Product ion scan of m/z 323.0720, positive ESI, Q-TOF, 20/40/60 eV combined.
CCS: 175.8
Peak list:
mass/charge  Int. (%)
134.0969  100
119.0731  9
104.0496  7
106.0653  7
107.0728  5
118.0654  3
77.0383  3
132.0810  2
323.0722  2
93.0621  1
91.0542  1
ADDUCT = [M+H]+
NEUTRAL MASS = 322.0640
FRAGMENTS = 134.0969 C9H12N+, 119.0731 C8H9N+, 104.0496 C7H6N+
DIAGNOSTIC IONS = 77.0383 = phenyl
FORMULA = C16H16Cl2N2O
RDBE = 9
GROUPS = amide; aniline nitrogen; benzene ring; aryl chloride
SMILES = CC(C(=O)Nc1ccc(Cl)cc1Cl)N(C)c1ccccc1
